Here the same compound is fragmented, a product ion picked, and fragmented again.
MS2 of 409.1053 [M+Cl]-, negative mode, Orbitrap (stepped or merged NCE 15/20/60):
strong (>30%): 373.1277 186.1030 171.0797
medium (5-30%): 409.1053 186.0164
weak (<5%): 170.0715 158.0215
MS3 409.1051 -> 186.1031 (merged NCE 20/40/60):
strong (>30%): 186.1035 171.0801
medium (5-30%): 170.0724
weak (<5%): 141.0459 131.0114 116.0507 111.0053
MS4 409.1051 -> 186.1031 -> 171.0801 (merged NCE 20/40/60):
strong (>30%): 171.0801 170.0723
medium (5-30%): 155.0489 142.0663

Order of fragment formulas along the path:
C19H17ClF3N4O- -(C8H5ClF3NO)-> C11H12N3- -(CH3)-> C10H9N3-
Which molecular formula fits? C19H17F3N4O
Any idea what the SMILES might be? Cc1nn(C)c(NC(=O)NCc2cc(F)c(F)c(F)c2)c1-c1ccccc1
